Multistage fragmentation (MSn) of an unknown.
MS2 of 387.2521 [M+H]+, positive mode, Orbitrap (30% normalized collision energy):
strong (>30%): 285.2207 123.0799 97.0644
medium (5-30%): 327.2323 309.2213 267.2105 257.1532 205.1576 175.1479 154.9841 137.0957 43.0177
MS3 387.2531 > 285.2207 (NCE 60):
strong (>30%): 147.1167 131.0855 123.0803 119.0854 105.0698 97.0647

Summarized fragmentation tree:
C24H35O4+ -(C4H6O3)-> C20H29O+
Formula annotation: C24H34O4
Name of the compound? Medroxyprogesterone Acetate,(S)
Annotated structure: CC(=O)OC1(C(C)=O)CCC2C3CC(C)C4=CC(=O)CCC4(C)C3CCC21C
